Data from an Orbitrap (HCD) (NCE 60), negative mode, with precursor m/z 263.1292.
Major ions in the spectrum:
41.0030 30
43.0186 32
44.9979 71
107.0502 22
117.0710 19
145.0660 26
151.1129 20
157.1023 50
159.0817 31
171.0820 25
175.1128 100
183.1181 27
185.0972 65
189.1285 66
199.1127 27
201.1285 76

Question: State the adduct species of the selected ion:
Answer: [M-H]-
Question: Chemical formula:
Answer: C15H20O4
Question: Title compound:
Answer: Blennin B
Question: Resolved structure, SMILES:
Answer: CC1=C2CC(C)(C)CC2C(O)C2=C(C1)C(=O)OC2O
